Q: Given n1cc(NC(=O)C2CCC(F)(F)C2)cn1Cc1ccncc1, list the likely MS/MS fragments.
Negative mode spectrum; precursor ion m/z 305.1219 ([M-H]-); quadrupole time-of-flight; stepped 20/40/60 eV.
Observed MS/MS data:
> 30 %: 285.116 108.021
5–30 %: 305.123 193.064
Ion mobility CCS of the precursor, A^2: 177.1
